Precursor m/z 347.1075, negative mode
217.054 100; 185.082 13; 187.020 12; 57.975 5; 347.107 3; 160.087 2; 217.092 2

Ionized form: [M-H]-. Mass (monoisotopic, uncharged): 348.1157. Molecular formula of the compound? C18H16N6S. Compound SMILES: CCn1c2ccccc2n2c(SCc3nc4ccccc4[nH]3)nnc12. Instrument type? Orbitrap ID-X. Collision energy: 20% (normalized).
